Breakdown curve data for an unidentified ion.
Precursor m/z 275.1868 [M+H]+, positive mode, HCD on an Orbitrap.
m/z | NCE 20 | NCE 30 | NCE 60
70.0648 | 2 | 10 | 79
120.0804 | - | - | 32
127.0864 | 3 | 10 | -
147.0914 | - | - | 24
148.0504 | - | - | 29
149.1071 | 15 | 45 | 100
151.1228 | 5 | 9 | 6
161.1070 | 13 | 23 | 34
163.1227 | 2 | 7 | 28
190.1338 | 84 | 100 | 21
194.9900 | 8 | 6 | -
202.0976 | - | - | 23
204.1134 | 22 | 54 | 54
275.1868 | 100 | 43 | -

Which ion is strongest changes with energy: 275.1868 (C15H23N4O+) at the low end, 149.1071 (C9H13N2+) at the high end.
Question: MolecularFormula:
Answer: C15H22N4O
Question: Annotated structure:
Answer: C=CCNC(=O)CN1CCc2ccnc(N(C)C)c2C1
